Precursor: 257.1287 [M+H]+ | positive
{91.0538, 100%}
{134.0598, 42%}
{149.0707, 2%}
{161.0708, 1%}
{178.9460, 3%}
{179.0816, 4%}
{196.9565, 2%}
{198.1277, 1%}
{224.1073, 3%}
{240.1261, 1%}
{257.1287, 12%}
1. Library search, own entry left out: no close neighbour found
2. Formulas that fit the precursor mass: C15H16N2O2 (+1.0 ppm), C12H20ClF3 (+3.4 ppm), C10H17ClN6 (+4.3 ppm); 10 CHNOPSFCl formulas within 5 ppm
3. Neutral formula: C15H16N2O2
4. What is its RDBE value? 9
5. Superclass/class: Phenylmethylamines
6. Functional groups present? amide; aniline nitrogen; benzene ring
7. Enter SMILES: Cc1ccc(C(=O)NO)cc1NCc1ccccc1
8. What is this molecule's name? TH34
9. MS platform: Orbitrap ID-X
10. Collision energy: NCE 15
